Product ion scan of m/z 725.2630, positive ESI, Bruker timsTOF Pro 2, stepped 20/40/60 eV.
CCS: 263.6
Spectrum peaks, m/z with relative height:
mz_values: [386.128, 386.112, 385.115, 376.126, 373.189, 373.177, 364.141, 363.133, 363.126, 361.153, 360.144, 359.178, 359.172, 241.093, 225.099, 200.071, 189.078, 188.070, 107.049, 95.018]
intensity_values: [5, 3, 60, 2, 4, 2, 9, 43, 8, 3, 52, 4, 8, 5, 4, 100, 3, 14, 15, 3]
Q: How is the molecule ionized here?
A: [2M+H]+
Q: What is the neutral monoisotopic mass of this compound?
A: 362.1267
Q: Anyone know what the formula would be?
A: C21H18N2O4
Q: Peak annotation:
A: 363.133 C21H19N2O4+; 200.071 C12H10NO2+; 107.049 C7H7O+
Q: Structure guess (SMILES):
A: O=C(Nc1ccc(CNC(=O)C2Cc3ccccc3O2)cc1)c1ccco1
